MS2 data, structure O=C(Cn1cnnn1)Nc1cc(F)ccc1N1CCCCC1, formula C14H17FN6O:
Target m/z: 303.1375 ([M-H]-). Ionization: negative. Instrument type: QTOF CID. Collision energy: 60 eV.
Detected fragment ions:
105.045=2; 115.030=3; 124.043=4; 125.051=25; 135.036=100; 148.045=17; 191.099=12; 193.114=3.
